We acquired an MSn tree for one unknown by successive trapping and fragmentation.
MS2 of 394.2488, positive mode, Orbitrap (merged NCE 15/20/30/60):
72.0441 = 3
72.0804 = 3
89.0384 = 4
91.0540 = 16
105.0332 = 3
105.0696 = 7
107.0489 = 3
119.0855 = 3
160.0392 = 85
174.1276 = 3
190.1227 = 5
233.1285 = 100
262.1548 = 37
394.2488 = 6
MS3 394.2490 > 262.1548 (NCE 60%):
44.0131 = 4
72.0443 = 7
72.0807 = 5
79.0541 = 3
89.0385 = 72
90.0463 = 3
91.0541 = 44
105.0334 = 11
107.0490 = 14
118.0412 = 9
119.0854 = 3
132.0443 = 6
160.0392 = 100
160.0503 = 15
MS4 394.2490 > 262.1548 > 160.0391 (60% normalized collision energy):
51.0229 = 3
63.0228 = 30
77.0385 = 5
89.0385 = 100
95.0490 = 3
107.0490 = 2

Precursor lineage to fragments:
C24H32N3O2+ -(C10H12)-> C14H20N3O2+ -(C5H14N2)-> C9H6NO2+
Question: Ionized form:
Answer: [M+H]+
Question: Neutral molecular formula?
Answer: C24H31N3O2
Question: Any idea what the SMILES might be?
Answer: CCN(CC)C(=O)c1ccc(CNC(=O)N2CC(C)(C)C2c2ccccc2)cc1
